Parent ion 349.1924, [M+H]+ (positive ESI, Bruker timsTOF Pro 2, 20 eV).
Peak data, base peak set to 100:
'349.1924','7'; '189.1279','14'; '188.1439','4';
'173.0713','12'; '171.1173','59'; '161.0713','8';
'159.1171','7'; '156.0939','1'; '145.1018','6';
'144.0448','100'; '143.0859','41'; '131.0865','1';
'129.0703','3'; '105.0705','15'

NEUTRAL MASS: 348.1838
FORMULA: C22H24N2O2
SMILES: c1(C(=O)NCC2CCCOC2c2ccc(C)cc2)ccc(CC#N)cc1
NAME: 4-(cyanomethyl)-N-{[2-(4-methylphenyl)oxan-3-yl]methyl}benzamide
